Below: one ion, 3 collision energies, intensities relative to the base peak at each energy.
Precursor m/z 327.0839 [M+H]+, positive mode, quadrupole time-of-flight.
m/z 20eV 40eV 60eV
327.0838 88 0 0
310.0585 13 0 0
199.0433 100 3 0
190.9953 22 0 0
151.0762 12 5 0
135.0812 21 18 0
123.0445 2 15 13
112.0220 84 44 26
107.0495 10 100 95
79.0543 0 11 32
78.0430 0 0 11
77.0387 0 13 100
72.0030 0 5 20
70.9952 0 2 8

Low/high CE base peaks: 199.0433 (C9H11O3S+) / 77.0387 (C6H5+).
{"formula": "C14H18N2O3S2", "smiles": "CCOc1ccc(S(=O)(=O)NCc2nc(C)cs2)c(C)c1"}
